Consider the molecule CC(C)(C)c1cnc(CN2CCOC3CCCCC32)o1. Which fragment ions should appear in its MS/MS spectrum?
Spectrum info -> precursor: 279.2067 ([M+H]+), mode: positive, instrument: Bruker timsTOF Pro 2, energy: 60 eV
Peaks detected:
[154.123, 100]; [96.081, 15]; [94.065, 15]; [86.060, 35]; [81.070, 23]; [79.054, 27]; [77.039, 26]; [72.045, 18]
Ion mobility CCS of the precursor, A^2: 172.3
